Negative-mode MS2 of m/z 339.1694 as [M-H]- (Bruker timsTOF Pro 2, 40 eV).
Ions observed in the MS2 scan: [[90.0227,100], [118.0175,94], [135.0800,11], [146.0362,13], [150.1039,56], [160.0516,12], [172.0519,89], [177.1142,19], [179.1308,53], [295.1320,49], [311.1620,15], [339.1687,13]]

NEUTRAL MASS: 340.1760
PRECURSOR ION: C16H19N8O-
FRAGMENTS: 172.0519 C9H6N3O-; 150.1039 C8H12N3-; 90.0227 C5H2N2-
FORMULA: C16H20N8O
RDBE: 11
GROUPS: amide, pyridine, piperidine
SMILES: CCc1nc(C2CCN(C(=O)c3cnc4c(c3)nnn4C)CC2)n[nH]1
